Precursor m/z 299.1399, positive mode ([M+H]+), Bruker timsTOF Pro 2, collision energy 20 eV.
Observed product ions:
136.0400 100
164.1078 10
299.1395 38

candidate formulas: C11H24Cl2N4O (-0.3 ppm), C17H18N2O3 (+3.0 ppm), C17H18F4 (-6.2 ppm), C12H18F4N2O2 (+7.3 ppm); 32 CHNOPSFCl formulas within 10 ppm
formula: C17H18N2O3
fragments: 164.1078 C10H14NO+; 136.0400 C7H6NO2+
smiles: Cc1ccc2c(c1)N(C(=O)c1c[nH]c(C)cc1=O)CC(C)O2
